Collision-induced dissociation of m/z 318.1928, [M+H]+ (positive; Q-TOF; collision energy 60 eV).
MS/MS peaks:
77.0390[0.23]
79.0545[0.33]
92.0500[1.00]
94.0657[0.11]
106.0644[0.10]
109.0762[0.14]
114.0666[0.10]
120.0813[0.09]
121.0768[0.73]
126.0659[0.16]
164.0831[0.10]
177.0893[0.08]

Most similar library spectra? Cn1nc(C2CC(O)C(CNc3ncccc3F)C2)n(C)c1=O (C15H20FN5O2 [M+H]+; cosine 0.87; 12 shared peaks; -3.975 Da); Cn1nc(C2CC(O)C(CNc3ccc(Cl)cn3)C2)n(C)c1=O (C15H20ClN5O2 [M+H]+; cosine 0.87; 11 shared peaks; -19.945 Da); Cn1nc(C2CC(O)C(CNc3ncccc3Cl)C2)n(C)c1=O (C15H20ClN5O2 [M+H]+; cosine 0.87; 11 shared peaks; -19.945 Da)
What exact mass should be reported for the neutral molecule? 317.1852
Formula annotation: C16H23N5O2
Write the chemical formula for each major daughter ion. 126.0659 C5H8N3O+, 121.0768 C7H9N2+, 114.0666 C4H8N3O+, 109.0762 C6H9N2+, 94.0657 C6H8N+, 92.0500 C6H6N+, 79.0545 C6H7+, 77.0390 C6H5+
Q: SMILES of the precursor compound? Cc1cccc(NCC2CC(c3nn(C)c(=O)n3C)CC2O)n1
